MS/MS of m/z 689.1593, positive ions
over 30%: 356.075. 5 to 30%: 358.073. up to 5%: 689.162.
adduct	[2M+Na]+
formula	C14H17F2NO4S
instrument	Bruker timsTOF Pro 2
collision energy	20 eV
ccs	247.9
